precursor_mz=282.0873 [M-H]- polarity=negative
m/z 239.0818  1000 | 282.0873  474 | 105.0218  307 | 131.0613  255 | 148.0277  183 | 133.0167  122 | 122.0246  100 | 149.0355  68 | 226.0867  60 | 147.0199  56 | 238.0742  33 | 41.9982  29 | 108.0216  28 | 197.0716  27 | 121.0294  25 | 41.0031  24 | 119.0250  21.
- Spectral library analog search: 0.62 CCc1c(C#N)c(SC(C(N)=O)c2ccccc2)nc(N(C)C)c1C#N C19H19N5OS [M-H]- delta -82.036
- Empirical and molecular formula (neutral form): C15H13N3O3
- Total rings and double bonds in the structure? 11
- Write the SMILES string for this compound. Cc1ccc(-n2c(-c3ccc(O)cc3O)n[nH]c2=O)cc1
- Instrument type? Orbitrap ID-X, MSn scans merged into one pseudo-MS2
- Energy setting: NCE 20/30/40/60 merged
